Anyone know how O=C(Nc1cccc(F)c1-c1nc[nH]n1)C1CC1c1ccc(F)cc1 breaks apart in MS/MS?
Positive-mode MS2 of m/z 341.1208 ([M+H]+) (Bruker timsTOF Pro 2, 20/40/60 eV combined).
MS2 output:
(109.0451, 160) (C7H6F+), (115.0547, 307) (C9H7+),
(125.0393, 113), (132.0561, 35),
(133.0453, 138) (C9H6F+), (135.0610, 436),
(145.0453, 758) (C10H6F+), (159.0672, 39),
(163.0561, 1000) (C10H8FO+), (173.0516, 58),
(179.0735, 674), (341.1215, 43) (C18H15F2N4O+)
